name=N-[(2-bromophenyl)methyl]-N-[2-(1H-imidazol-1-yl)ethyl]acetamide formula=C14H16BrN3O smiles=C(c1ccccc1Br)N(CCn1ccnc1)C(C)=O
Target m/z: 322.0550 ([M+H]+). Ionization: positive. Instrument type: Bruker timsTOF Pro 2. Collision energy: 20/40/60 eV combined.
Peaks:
254.018;63 / 168.965;100 / 90.047;31 / 89.039;14
